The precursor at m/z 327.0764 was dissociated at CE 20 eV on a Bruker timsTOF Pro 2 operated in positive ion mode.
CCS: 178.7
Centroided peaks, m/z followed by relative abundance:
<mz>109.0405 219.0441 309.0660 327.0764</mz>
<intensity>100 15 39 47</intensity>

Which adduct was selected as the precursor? [M+H]+. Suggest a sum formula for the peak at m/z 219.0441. C10H8ClN4+. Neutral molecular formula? C15H11ClN6O. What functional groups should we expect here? amide, nitrile, benzene ring, pyrazole, aryl chloride. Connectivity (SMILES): Cc1cc(C(=O)Nc2ccn(-c3ccc(C#N)cc3Cl)n2)[nH]n1. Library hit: N-[1-(2-chloro-4-cyanophenyl)-1H-pyrazol-3-yl]-3-methyl-1H-pyrazole-5-carboxamide.
